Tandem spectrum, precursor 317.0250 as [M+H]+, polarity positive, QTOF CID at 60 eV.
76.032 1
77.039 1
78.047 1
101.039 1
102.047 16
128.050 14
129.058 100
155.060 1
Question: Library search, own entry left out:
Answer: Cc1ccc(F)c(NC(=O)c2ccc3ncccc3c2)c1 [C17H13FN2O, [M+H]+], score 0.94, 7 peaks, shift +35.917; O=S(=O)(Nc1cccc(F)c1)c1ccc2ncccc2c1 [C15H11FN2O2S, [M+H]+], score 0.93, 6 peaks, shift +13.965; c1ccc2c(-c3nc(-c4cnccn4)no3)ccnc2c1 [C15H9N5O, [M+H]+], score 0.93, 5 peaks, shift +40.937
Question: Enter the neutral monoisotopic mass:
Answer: 316.0170
Question: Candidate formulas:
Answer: C16H10Cl2N2O (+2.2 ppm), C9H3F3N6O4 (+3.0 ppm), C12H14ClN2O2PS (-7.9 ppm); 96 CHNOPSFCl formulas within 10 ppm
Question: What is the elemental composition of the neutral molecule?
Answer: C16H10Cl2N2O
Question: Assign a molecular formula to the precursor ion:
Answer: C16H11Cl2N2O+
Question: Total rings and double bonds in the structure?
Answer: 12
Question: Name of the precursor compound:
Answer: N-(2,3-dichlorophenyl)quinoline-6-carboxamide
Question: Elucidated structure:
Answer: O=C(Nc1cccc(Cl)c1Cl)c1ccc2ncccc2c1
